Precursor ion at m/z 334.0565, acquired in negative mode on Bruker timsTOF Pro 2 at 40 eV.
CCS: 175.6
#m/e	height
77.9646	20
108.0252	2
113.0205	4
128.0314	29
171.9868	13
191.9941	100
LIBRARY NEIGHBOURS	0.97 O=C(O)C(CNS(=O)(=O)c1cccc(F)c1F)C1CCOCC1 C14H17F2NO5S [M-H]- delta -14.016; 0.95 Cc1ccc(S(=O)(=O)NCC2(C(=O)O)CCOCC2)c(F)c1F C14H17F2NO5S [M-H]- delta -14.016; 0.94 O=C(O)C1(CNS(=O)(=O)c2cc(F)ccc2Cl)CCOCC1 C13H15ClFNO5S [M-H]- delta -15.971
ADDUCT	[M-H]-
CANDIDATE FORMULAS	C13H15F2NO5S (-0.4 ppm), C12H13F3N3O3P (-2.6 ppm), C9H19Cl2N3O6 (-3.9 ppm), C11H15ClFN5O2S (+5.6 ppm); 87 CHNOPSFCl formulas within 10 ppm
FORMULA	C13H15F2NO5S
FRAGMENTS	171.9868 C6H3FNO2S-; 113.0205 C6H3F2-; 77.9646 NO2S-
GROUPS	carboxylic acid, sulfonamide, benzene ring, aryl fluoride
NAME	2-[4-(2,5-difluorobenzenesulfonamido)oxan-4-yl]acetic acid
SMILES	c1c(F)ccc(F)c1S(=O)(=O)NC1(CC(=O)O)CCOCC1
